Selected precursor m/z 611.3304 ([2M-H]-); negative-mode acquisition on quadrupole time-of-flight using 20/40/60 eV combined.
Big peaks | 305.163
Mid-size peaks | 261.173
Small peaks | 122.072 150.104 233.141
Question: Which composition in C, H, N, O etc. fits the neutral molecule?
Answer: C15H22N4O3
Question: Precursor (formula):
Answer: C30H43N8O6-
Question: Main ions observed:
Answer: 305.163 C15H21N4O3-; 261.173 C14H21N4O-; 150.104 C8H12N3-
Question: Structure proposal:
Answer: CCn1nc(NC(=O)C2CCC(C(=O)O)NC2)cc1C1CC1
